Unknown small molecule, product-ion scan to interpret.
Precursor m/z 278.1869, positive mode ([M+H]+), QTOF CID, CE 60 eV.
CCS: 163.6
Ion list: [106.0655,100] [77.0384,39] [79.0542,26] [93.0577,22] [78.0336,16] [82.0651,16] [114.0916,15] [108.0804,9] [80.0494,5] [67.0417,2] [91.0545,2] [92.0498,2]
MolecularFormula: C15H23N3O2
Structure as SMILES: CNC(=O)C1(COC)CCCN1Cc1cccnc1C
